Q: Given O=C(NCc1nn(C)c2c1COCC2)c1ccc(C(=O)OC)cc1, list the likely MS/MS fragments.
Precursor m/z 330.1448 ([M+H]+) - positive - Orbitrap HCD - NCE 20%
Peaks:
strong (>30%): 151.0864 167.1178 70.0648 173.1073
medium (5-30%): 58.0649 330.1432 124.0753 234.0693 245.0479
weak (<5%): 166.0973 131.0605
